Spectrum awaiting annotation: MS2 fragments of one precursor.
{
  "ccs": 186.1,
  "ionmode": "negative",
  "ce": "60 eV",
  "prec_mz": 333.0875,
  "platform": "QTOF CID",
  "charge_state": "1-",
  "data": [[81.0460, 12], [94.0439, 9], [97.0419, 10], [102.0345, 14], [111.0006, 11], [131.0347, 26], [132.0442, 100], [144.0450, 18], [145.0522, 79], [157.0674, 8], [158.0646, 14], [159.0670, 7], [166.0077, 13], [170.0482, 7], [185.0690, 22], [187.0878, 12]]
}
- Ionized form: [M-H]-
- Neutral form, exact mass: 334.0945
- Can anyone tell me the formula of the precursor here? C14H14ClN6O2-
- For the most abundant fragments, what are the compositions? 187.0878 C11H11N2O-, 166.0077 C8H5ClNO-, 157.0674 C11H9O-, 144.0450 C9H6NO-, 132.0442 C8H6NO-, 111.0006 C6H4Cl-, 102.0345 C7H4N-, 81.0460 C4H5N2-
- Note: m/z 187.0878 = C11H11N2O-
- What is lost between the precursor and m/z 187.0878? C3H3ClN4O
- Top-ranked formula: C14H15ClN6O2
- What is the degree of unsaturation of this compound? 10
- Anyone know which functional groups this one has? amide, benzene ring, piperazine, aryl chloride
- Proposed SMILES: O=C(Cn1cnnn1)N1CCN(C(=O)c2cccc(Cl)c2)CC1
